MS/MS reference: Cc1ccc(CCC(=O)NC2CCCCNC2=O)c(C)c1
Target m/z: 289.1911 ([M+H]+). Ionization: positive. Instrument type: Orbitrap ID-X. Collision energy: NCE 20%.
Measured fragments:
84.0804, 6 "C5H10N+" / 119.0852, 6 "C9H11+" / 129.1018, 100 "C6H13N2O+" / 169.0970, 4 "C8H13N2O2+" / 271.1806, 6 "C17H23N2O+" / 289.1913, 4 "C17H25N2O2+"
